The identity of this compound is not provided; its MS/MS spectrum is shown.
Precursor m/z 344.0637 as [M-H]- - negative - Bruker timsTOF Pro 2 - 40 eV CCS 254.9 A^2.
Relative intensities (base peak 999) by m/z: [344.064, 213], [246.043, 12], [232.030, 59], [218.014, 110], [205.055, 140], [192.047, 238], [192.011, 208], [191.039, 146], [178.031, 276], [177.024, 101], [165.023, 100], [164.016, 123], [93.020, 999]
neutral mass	345.0718
precursor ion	C15H14N5OS2-
fragments	218.014 C8H4N5OS-; 192.011 C7H4N4OS-; 164.016 C8H6NOS-
formula	C15H15N5OS2
rdbe	11
groups	amide, thiophene, thiazole
smiles	Cc1nc(-c2nnc[nH]2)sc1C(=O)N(Cc1ccsc1)C1CC1
name	N-cyclopropyl-4-methyl-N-[(thiophen-3-yl)methyl]-2-(4H-1,2,4-triazol-3-yl)-1,3-thiazole-5-carboxamide
